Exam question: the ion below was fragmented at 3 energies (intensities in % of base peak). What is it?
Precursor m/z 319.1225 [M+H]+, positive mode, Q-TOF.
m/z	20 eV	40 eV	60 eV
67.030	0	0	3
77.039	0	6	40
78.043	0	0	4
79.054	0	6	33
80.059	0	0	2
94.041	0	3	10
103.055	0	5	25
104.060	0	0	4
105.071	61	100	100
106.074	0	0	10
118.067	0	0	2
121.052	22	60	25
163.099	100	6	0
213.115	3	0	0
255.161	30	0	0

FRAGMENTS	105.071 C8H9+; 103.055 C8H7+; 94.041 C4H4N3+; 79.054 C6H7+; 77.039 C6H5+
FORMULA	C15H18N4O2S
SMILES	Cc1ccccc1CS(=O)(=O)Nc1nn(C(C)C)cc1C#N
